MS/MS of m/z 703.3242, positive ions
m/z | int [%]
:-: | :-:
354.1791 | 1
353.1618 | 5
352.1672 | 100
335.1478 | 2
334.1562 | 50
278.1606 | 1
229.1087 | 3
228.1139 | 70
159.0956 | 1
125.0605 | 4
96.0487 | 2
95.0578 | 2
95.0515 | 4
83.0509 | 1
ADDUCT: [2M+H]+
FORMULA: C20H21N3O3
FRAGMENTS: 352.1672 C20H22N3O3+, 334.1562 C20H20N3O2+, 228.1139 C13H14N3O+, 125.0605 C7H9O2+
NAME: N-[3-(2,4,5-trimethylphenyl)-1H-pyrazol-5-yl]-4H,6H,7H-furo[3,4-c]pyran-1-carboxamide
SMILES: Cc1cc(C)c(-c2cc(NC(=O)c3occ4c3CCOC4)[nH]n2)cc1C
INSTRUMENT: Bruker timsTOF Pro 2
COLLISION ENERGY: 60 eV
CCS: 279.6
